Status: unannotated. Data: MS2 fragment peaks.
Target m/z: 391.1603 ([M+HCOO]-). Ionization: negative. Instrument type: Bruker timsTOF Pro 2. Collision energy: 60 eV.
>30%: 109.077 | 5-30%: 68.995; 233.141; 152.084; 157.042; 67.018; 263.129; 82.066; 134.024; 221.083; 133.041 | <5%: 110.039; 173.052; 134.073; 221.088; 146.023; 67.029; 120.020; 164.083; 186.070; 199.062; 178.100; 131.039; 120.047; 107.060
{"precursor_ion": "C16H22F3N4O4-", "formula": "C15H21F3N4O2", "smiles": "CCCn1cc(C(=O)NC2CCC(C(F)(F)F)N(C(C)=O)C2)cn1"}
